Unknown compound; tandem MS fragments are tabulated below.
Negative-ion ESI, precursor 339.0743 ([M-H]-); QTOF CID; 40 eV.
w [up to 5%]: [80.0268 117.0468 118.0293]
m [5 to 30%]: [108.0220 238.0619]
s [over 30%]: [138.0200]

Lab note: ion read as [M-H]-, so M = 339.0743 + 1.0073 = 340.0816 Da.
Mass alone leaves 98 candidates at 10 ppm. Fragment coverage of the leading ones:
C16H12N4O5 +2.4 ppm, 100%
C14H17N2O6P -2.5 ppm, 100%
C15H17ClN2O5 -3.0 ppm, 100%
Result: C16H12N4O5 (+2.4 ppm, RDBE 13). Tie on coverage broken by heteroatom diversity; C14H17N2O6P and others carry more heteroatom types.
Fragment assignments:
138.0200 C6H4NO3-, loss of C10H7N3O2
118.0293 C7H4NO-, loss of C9H7N3O4
Bond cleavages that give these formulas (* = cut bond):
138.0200 *Oc1cccc([N+](=O)[O-])c1
118.0293 *C(=O)Nc1cccc(*)c1
In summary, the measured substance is O=C(COc1cccc([N+](=O)[O-])c1)Nc1cccc(-c2nnco2)c1, of composition C16H12N4O5.
